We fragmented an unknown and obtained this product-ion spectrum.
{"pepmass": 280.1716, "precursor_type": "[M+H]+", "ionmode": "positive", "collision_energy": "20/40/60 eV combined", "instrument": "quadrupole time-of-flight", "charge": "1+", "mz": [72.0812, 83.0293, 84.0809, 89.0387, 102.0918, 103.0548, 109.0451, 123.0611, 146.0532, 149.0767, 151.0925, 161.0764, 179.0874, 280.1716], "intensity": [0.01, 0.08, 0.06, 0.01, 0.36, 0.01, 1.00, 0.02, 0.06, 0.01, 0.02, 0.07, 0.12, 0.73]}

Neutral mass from [M+H]+: 280.1716 - 1.0073 = 279.1643 Da.
11 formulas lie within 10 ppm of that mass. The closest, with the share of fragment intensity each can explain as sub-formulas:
C16H22FNO2 +3.1 ppm, 100%
C16H25NOS -4.9 ppm, 25%
C19H21NO +7.2 ppm, 25%
C9H19F2N7O +8.6 ppm, 43%
Record: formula C16H22FNO2; mass accuracy +3.1 ppm; RDBE 6; chosen by fragment support.
Formulas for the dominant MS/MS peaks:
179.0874 C11H12FO+, loss of C5H11NO
161.0764 C11H10F+, loss of C5H13NO2
146.0532 C10H7F+, loss of C6H16NO2
109.0451 C7H6F+, loss of C9H17NO2; fluorobenzyl
102.0918 C5H12NO+, loss of C11H11FO
84.0809 C5H10N+, loss of C11H13FO2
Solution: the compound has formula C16H22FNO2 and SMILES CC(CC(=O)N1CC(C(C)O)C1)Cc1cccc(F)c1.
